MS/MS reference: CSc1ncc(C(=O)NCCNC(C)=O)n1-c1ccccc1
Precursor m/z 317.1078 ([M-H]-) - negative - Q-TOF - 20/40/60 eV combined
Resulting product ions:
92.0506 (0.046); 97.9939 (0.163); 135.0928 (0.062); 257.0870 (0.143); 275.0962 (1.000); 302.0822 (0.109); 317.1072 (0.881)
CCS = 185.6
